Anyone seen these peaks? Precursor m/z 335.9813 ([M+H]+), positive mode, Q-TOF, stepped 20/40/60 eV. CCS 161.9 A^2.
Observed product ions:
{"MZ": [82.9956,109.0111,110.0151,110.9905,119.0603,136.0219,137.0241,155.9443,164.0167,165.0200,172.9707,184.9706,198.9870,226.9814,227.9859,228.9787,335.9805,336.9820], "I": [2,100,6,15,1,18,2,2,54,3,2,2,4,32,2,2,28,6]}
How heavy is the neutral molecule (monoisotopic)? 334.9728
Elemental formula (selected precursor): C13H11BrN3OS+
Main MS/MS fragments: 164.0167 C8H6NOS+, 136.0219 C7H6NS+
Q: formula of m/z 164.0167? C8H6NOS+
Q: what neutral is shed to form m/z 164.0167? C5H5BrN2
Elemental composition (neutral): C13H10BrN3OS
Anyone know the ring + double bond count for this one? 10
Groups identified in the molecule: aniline nitrogen; pyridine; thiophene; aryl bromide
Chemical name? 3-bromo-N-{[2-(thiophen-2-yl)-1,3-oxazol-4-yl]methyl}pyridin-2-amine
Which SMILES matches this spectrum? Brc1cccnc1NCc1coc(-c2cccs2)n1
